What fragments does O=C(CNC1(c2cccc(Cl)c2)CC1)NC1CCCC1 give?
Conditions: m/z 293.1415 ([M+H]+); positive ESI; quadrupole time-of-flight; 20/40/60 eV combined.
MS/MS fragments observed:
strong (>30%): 293.142 [C16H22ClN2O+] 125.016 [C7H6Cl+] 180.058 [C10H11ClN+]
medium (5-30%): 116.062 [C9H8+] 115.055 [C9H7+] 151.031 [C9H8Cl+] 89.039 [C7H5+] 145.089 [C10H11N+] 152.028 [C8H7ClN+] 225.079 [C11H14ClN2O+] 86.097 [C5H12N+]
weak (<5%): 144.081 [C10H10N+] 99.000
Collision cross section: 178.0
